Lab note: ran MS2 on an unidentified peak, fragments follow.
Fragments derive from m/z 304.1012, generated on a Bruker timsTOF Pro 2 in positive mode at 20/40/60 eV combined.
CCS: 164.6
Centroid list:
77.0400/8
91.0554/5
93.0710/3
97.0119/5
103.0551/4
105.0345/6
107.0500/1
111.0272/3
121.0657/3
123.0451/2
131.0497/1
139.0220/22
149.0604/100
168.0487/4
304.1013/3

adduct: [M+H]+
formula: C16H17NO3S
smiles: O=C(CCc1ccsc1)NCc1cccc2c1OCCO2
